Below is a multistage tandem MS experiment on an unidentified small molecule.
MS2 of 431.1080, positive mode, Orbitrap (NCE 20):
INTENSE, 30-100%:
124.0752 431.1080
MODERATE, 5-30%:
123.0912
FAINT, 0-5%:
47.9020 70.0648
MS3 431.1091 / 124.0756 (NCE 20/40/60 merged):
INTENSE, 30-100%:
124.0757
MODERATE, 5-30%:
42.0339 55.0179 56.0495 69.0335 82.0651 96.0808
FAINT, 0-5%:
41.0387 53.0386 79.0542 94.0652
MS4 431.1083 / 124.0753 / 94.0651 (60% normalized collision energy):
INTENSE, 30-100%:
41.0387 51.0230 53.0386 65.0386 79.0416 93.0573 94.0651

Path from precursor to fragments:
C21H18ClF2N4O2+, minus C14H8ClF2N3O gives C7H10NO+, minus CH2O gives C6H8N+
What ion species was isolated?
[M+H]+
Assigned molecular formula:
C21H17ClF2N4O2
Predicted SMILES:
C=CC(=O)N1CCN(c2ncnc3c(F)c(-c4c(O)cccc4F)c(Cl)cc23)CC1
